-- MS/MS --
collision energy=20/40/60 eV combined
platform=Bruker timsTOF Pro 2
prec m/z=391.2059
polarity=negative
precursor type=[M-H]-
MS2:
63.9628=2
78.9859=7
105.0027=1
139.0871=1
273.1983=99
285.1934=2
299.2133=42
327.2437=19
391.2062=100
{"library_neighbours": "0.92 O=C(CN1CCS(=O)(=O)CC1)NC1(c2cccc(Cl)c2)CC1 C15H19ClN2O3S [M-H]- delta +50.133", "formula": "C21H32N2O3S", "precursor_ion": "C21H31N2O3S-", "fragments": "327.2437 C21H31N2O-; 299.2133 C19H27N2O-; 273.1983 C17H25N2O-; 78.9859 CH3O2S-", "neutral_losses": "O2S (sulfur dioxide) to 327.2437", "name": "N-[1-(4-tert-butylphenyl)cyclopentyl]-2-(1,1-dioxo-1lambda6-thiomorpholin-4-yl)acetamide", "smiles": "CC(C)(C)c1ccc(C2(NC(=O)CN3CCS(=O)(=O)CC3)CCCC2)cc1"}
